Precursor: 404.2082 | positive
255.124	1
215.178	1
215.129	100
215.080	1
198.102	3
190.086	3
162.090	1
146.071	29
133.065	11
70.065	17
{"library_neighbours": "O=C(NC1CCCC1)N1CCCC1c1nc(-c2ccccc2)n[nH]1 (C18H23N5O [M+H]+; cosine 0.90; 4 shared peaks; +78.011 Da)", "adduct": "[M+H]+", "formula": "C23H25N5O2", "precursor_ion": "C23H26N5O2+", "fragments": "215.129 C12H15N4+, 146.071 C8H8N3+, 133.065 C9H9O+, 70.065 C4H8N+", "diagnostic_ions": "70.065 = pyrrolinium (proline/pyrrolidine immonium)", "groups": "amide; benzene ring; pyrrolidine", "smiles": "c1c(C)cc(C(=O)NCC(=O)N2CCCC2c2nc(-c3ccccc3)n[nH]2)cc1C", "instrument": "Orbitrap ID-X", "collision_energy": "NCE 30"}
